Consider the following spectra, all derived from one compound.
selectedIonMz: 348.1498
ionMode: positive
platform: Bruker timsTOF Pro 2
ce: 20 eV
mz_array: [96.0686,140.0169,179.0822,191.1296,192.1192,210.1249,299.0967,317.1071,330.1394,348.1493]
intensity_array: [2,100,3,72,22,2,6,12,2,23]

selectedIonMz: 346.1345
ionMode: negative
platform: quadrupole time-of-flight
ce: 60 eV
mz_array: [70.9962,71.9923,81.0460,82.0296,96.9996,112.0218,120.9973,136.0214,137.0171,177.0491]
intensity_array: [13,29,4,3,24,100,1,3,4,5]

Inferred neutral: 347.1425 from 348.1498 as [M+H]+, 347.1418 from 346.1345 as [M-H]-
1. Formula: C16H21N5O2S
2. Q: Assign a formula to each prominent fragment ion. from the [M-H]- precursor, 177.0491 C9H9N2S-, 137.0171 C6H5N2S-, 112.0218 C5H6NS-, 96.9996 C4H3NS-, 81.0460 C4H5N2-
3. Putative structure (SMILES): c1(C)snc(C)c1C(=O)NC1CCC(=O)N(C)C1c1ccnn1C
